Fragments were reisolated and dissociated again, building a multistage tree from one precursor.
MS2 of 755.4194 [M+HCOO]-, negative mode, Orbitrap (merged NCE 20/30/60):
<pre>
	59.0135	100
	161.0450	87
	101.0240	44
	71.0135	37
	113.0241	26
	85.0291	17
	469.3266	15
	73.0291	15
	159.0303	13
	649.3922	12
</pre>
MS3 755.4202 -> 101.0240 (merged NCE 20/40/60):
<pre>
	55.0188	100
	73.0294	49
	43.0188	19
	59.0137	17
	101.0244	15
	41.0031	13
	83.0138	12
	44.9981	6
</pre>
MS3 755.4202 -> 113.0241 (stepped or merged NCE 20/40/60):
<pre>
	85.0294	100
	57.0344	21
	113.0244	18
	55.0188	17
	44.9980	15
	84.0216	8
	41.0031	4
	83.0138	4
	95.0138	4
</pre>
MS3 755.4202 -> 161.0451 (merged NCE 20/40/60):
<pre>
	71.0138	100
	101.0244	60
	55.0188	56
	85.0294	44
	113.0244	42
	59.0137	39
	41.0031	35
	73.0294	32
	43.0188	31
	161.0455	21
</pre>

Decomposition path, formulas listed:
C39H63O14- -(C35H58O11)-> C4H5O3-
C39H63O14- -(C34H58O11)-> C5H5O3-
C39H63O14- -(C33H54O9)-> C6H9O5-
What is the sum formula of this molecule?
C38H62O12
Chemotaxonomic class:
Steroids and steroid derivatives / Steroidal glycosides
2D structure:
CC(=O)OC1CC2(C)C3CC=C4C(CC(OC5OC(CO)C(O)C(O)C5O)C(O)C4(C)C)C3(C)CCC2(C)C1C(C)(O)C(=O)CCC(C)(C)O
